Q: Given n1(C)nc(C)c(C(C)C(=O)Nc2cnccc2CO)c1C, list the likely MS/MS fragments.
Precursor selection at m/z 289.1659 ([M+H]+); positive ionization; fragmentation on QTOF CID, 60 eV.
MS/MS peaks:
LARGE: 137.1079. MEDIUM: 80.0501 81.0578 82.0658 107.0608 109.0769 121.0769 122.0842.
